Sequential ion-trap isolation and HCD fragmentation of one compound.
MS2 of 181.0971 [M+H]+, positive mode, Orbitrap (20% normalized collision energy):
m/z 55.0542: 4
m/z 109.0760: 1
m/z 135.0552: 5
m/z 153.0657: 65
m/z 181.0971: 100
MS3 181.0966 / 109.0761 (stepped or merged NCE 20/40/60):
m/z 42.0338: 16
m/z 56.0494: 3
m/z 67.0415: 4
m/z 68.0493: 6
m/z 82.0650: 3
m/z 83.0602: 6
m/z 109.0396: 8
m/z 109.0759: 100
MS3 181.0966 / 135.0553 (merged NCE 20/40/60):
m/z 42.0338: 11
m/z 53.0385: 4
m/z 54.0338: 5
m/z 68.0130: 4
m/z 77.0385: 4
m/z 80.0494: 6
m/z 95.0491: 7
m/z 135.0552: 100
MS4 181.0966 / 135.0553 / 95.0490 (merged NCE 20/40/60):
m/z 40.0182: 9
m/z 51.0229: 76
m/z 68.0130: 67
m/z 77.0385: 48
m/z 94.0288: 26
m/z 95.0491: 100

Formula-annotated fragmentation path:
C9H13N2O2+, minus C3H4O2 gives C6H9N2+
C9H13N2O2+, minus C2H6O gives C7H7N2O+, minus CN2 gives C6H7O+
- Provide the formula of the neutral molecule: C9H12N2O2
- Compound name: 3-cyclobutyl-1-methyl-1H-pyrazole-4-carboxylic acid
- Structure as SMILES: Cn1cc(C(=O)O)c(C2CCC2)n1
